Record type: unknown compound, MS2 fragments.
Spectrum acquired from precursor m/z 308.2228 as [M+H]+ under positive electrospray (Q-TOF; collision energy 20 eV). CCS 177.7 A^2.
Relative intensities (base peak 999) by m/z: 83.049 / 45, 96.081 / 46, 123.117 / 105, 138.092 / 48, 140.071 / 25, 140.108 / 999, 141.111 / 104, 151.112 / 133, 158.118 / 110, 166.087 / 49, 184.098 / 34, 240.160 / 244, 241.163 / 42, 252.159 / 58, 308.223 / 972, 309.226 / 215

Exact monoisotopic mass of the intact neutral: 307.2147
Precursor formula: C18H30NO3+
Assign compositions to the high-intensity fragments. 252.159 C14H22NO3+; 240.160 C13H22NO3+; 166.087 C9H12NO2+; 158.118 C8H16NO2+; 151.112 C10H15O+; 140.108 C8H14NO+; 138.092 C8H12NO+; 123.117 C9H15+
m/z 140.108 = C8H14NO+
Which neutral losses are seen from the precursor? C5H8 (isoprene (C5H8)) to 240.160
Formula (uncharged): C18H29NO3
How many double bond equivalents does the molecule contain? 5
What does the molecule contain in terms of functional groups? carboxylic acid, amide, piperidine
Structure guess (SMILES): CC(C)=CC1C(C(=O)N2CCCC(CCC(=O)O)C2)C1(C)C
Which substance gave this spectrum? 3-{1-[2,2-dimethyl-3-(2-methylprop-1-en-1-yl)cyclopropanecarbonyl]piperidin-3-yl}propanoic acid
